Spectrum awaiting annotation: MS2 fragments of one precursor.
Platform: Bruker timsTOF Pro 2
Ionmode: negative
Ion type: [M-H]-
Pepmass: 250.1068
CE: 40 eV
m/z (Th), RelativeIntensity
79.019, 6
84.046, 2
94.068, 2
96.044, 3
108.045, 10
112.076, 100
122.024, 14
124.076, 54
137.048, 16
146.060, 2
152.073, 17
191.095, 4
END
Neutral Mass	251.1158
Precursor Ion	C13H16NO4-
Fragments	191.095 C11H13NO2-, 152.073 C8H10NO2-, 137.048 C7H7NO2-, 124.076 C7H10NO-, 122.024 C6H4NO2-, 112.076 C6H10NO-, 108.045 C6H6NO-, 79.019 C5H3O-
Formula	C13H17NO4
Rdbe	6
Groups	carboxylic acid; amide; furan
Smiles	Cc1oc(CN(C)C(=O)C2CC2C)cc1C(=O)O
